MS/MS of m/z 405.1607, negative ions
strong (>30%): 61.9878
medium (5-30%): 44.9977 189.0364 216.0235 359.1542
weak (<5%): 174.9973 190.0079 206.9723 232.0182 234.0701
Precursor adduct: [M+HCOO]-. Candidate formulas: C10H26ClFN8OS (+0.6 ppm), C18H24N4O2S (+1.4 ppm), C17H26ClFN2O3 (+2.5 ppm); 33 CHNOPSFCl formulas within 5 ppm. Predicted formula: C18H24N4O2S. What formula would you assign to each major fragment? 359.1542 C18H23N4O2S-; 216.0235 C10H6N3OS-; 189.0364 C9H7N3S-. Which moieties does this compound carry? amide; primary amine; benzene ring; morpholine; thiazole. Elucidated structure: NC1CCCC(C(=O)Nc2ccc3nc(N4CCOCC4)sc3c2)C1. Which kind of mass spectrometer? Orbitrap ID-X, MSn scans merged into one pseudo-MS2. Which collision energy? merged NCE 15/20/40/60.
